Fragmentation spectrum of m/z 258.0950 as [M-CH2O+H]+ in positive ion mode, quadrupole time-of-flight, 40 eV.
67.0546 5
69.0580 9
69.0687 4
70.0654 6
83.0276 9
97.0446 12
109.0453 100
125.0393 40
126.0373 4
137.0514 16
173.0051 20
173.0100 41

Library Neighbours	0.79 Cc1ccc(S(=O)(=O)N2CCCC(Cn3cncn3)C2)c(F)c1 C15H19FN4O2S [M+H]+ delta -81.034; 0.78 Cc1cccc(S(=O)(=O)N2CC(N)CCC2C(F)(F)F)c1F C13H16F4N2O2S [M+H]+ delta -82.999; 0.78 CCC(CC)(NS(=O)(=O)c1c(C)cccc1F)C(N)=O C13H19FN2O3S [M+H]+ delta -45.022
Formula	C13H18FNO3S
Diagnostic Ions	109.0453 = fluorobenzyl
Smiles	Cc1ccc(S(=O)(=O)NCCC2CCCO2)c(F)c1
